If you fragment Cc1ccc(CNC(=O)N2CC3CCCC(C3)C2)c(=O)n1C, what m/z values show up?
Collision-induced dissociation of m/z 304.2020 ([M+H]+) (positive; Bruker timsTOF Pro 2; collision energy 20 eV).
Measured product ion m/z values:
strong (>30%): 126.1285 [C8H16N+] 136.0763 [C8H10NO+] 179.0823 [C9H11N2O2+] 304.2021 [C17H26N3O2+]
medium (5-30%): 169.1346 [C9H17N2O+]
weak (<5%): 124.0765 [C7H10NO+]
